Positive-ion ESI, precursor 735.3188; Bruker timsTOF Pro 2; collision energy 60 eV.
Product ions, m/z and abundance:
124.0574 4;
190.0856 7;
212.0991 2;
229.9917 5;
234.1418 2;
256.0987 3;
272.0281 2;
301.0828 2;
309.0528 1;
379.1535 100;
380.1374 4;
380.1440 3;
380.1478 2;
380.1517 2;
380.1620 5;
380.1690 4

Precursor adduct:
[2M+Na]+
Which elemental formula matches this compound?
C19H21FN4O2
